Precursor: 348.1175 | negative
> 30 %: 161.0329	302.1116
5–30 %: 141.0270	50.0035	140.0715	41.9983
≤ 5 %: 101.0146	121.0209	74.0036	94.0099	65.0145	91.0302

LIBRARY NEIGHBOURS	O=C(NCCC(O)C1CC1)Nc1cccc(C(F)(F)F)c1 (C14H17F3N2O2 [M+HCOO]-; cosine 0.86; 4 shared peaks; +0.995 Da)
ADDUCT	[M+HCOO]-
FORMULA	C13H16F3N3O2
FRAGMENTS	302.1116 C13H15F3N3O2-, 161.0329 C6H4F3N2-, 141.0270 C6H3F2N2-
NEUTRAL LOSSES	CH2O2 (formic acid from the adduct) to 302.1116
SMILES	O=C(Nc1ccc(C(F)(F)F)nc1)NC1(CO)CCCC1
NAME	3-[1-(hydroxymethyl)cyclopentyl]-1-[6-(trifluoromethyl)pyridin-3-yl]urea
INSTRUMENT	Orbitrap ID-X, MSn scans merged into one pseudo-MS2
COLLISION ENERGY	stepped or merged NCE 15/20/40/60
